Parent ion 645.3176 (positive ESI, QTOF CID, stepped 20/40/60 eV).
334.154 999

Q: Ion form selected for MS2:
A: [2M+Na]+
Q: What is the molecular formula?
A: C18H21N3O2
Q: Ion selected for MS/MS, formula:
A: C36H42N6NaO4+
